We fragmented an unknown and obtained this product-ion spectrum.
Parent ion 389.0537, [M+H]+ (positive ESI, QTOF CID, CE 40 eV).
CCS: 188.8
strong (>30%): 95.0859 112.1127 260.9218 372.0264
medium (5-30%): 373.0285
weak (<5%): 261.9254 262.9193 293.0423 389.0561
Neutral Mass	388.0456
Precursor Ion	C15H22BrN2O3S+
Fragments	372.0264 C15H19BrNO3S+; 260.9218 C8H6BrO3S+; 112.1127 C7H14N+; 95.0859 C7H11+
Neutral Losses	H3N (ammonia) to 372.0264
Formula	C15H21BrN2O3S
Rdbe	6
Groups	amide; primary amine; benzene ring; piperidine; aryl bromide
Smiles	CC(N)C1CCCCN1C(=O)c1ccc(Br)c(S(C)(=O)=O)c1
